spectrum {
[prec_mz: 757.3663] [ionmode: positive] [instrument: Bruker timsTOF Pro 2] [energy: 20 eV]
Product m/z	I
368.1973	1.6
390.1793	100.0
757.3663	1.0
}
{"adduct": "[2M+Na]+", "formula": "C21H25N3O3", "fragments": "390.1793 C21H25N3NaO3+"}
